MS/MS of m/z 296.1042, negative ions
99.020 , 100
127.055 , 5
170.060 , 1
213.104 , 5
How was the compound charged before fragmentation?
[M-H]-
Candidate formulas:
C16H15N3O3 (+0.5 ppm), C14H17F2N3S (+1.2 ppm), C12H19F3NO2P (+3.1 ppm); 32 CHNOPSFCl formulas within 10 ppm
Which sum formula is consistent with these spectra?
C16H15N3O3
Can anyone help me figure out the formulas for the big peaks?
213.104 C13H13N2O-, 127.055 C10H7-, 99.020 C3H3N2O2-
Total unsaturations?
11
Structure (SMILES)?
O=C(NCCN1C(=O)CNC1=O)c1ccc2ccccc2c1
Which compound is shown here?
N-[2-(2,5-dioxoimidazolidin-1-yl)ethyl]naphthalene-2-carboxamide
Instrument:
Bruker timsTOF Pro 2
CE:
40 eV
Collision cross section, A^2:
172.8
